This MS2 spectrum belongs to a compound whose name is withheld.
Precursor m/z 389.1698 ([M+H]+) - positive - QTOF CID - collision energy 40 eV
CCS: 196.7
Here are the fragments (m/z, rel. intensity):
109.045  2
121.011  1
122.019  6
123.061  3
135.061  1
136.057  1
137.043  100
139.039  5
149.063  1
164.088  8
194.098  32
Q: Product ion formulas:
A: 194.098 C11H13FNO+, 164.088 C10H11FN+, 123.061 C8H8F+, 122.019 C7H6S+
Q: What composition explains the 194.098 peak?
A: C11H13FNO+
Q: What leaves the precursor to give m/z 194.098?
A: C10H13NOS
Q: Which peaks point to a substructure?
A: 109.045 = fluorobenzyl
Q: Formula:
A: C21H25FN2O2S
Q: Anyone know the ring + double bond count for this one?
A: 10
Q: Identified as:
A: 2-[2-(4-fluorophenyl)morpholin-4-yl]-N-methyl-N-{[4-(methylsulfanyl)phenyl]methyl}acetamide
Q: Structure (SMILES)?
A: CSc1ccc(CN(C)C(=O)CN2CCOC(c3ccc(F)cc3)C2)cc1
